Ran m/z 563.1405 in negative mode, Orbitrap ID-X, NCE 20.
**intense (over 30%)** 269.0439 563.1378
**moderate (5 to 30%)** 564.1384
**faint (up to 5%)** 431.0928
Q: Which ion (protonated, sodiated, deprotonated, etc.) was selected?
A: [M-H]-
Q: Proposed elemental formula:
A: C26H28O14
Q: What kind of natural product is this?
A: Shikimates and Phenylpropanoids; Flavonoids
Q: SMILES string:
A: O=c1cc(-c2ccc(O)cc2)oc2cc(OC3OC(CO)C(O)C(O)C3OC3OCC(O)(CO)C3O)cc(O)c12
Q: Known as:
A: apiin
